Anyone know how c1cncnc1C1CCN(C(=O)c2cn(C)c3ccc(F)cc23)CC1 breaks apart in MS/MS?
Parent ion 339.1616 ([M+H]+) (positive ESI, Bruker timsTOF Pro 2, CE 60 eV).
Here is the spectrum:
(75.0236, 4); (101.0391, 33); (121.0453, 15); (128.0498, 21) C9H6N+; (129.0479, 5); (146.0406, 15) C9H5FN+; (148.0563, 88) C9H7FN+; (161.0274, 2); (176.0510, 100) C10H7FNO+
CCS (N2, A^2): 182.9
